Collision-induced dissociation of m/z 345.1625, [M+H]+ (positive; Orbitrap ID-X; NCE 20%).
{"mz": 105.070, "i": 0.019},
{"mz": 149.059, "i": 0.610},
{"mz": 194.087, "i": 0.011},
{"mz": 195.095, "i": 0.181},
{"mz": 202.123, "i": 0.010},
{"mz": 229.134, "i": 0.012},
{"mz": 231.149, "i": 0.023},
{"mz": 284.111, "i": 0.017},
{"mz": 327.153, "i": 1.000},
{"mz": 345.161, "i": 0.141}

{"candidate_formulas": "C19H24N2O2S (-1.8 ppm), C13H27Cl2FN4O (+1.8 ppm), C14H27F2O5P (-3.5 ppm), C14H27F3N2S2 (-4.5 ppm), C13H29ClN2O4S (+4.6 ppm); 31 CHNOPSFCl formulas within 5 ppm", "formula": "C19H24N2O2S", "groups": "amide; alcohol; tertiary amine; benzene ring; piperazine; thiophene", "smiles": "Cc1cccc(CC(=O)N2CCN(CC(O)c3cccs3)CC2)c1"}
